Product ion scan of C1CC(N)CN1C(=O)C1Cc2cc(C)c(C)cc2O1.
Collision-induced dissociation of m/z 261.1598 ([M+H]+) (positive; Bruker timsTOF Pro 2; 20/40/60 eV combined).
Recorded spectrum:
- s (>30%): 119.0866 [C9H11+]	147.0816 [C10H11O+]	261.1602 [C15H21N2O2+]
- m (5-30%): 87.0923 [C4H11N2+]	91.0550 [C7H7+]	117.0711 [C9H9+]	175.0763 [C11H11O2+]	233.1655 [C14H21N2O+]
Collision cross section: 163.2
